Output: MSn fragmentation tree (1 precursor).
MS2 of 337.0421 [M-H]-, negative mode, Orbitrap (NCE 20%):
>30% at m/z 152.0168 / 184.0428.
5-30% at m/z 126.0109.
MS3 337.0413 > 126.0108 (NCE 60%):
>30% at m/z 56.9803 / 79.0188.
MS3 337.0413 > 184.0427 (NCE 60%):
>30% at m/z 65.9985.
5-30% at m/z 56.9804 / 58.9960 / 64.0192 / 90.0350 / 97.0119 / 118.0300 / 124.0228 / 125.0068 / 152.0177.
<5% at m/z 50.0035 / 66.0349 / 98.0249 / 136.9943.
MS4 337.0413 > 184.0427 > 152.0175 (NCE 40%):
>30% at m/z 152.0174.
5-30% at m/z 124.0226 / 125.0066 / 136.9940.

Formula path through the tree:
C15H14ClN2O3S- -(C9H9NO3S)-> C6H5ClN-
C15H14ClN2O3S- -(C7H4ClNO)-> C8H10NO2S- -(CH4O)-> C7H6NOS-
formula: C15H15ClN2O3S
smiles: COC(=O)c1c(NC(=O)Nc2cccc(Cl)c2)sc(C)c1C
